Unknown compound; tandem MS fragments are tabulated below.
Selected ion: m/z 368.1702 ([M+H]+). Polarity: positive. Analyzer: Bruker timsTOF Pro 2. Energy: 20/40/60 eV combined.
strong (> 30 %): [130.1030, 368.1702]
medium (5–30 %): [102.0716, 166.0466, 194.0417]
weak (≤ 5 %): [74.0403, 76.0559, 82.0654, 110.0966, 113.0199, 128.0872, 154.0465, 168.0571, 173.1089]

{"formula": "C17H20F3N5O", "smiles": "Cc1c(C(=O)NC2CCCN(CCF)C2)nnn1-c1ccc(F)c(F)c1"}
